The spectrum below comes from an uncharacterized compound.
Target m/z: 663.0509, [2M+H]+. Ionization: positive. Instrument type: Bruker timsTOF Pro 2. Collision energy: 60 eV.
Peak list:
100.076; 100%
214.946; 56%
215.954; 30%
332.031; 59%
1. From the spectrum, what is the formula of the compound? C13H15BrFNO3
2. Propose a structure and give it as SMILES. Cc1c(Br)cc(F)cc1C(=O)N1CC(O)CC(O)C1
